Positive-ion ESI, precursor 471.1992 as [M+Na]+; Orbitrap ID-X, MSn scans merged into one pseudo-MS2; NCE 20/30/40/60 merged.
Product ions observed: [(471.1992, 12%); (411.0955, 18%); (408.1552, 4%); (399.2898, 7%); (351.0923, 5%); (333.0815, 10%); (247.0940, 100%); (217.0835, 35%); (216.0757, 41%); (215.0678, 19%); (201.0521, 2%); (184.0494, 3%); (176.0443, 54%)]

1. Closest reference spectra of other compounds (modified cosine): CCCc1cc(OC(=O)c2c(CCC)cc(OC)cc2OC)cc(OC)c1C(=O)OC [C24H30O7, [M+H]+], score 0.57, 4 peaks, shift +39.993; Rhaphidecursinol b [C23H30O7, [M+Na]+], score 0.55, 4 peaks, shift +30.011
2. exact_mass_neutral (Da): 448.2097
3. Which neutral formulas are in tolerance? C24H32O8 (+0.6 ppm), C16H38FN4O3PS2 (-1.6 ppm), C18H33FN6O2S2 (+2.1 ppm), C20H31F3N4O2S (-4.5 ppm); 83 CHNOPSFCl formulas within 5 ppm
4. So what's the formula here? C24H32O8
5. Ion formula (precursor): C24H32NaO8+
6. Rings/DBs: 9
7. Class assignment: Organooxygen compounds
8. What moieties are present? ketone, methoxy
9. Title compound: Asatone
10. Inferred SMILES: C=CCC1=CC2(OC)C(=O)C(OC)(OC)C1C1C(OC)(OC)C(=O)C(OC)=CC12CC=C
11. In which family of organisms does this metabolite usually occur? Aristolochiaceae
